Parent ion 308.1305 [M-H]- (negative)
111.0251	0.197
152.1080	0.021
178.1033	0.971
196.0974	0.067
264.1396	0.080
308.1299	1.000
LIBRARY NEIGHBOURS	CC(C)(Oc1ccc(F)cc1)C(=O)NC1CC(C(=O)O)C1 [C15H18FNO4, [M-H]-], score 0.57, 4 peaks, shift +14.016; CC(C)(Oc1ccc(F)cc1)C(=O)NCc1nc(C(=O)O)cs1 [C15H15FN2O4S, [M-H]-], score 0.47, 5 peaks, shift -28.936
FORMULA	C16H20FNO4
FRAGMENTS	264.1396 C15H19FNO2-, 178.1033 C11H13FN-, 111.0251 C6H4FO-
NEUTRAL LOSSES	CO2 (carbon dioxide) to 264.1396
GROUPS	carboxylic acid; amide; benzene ring; piperidine; aryl fluoride
SMILES	CC(C)(Oc1ccc(F)cc1)C(=O)N1CCCC(C(=O)O)C1
INSTRUMENT	Bruker timsTOF Pro 2
COLLISION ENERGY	20 eV
CCS	184.9
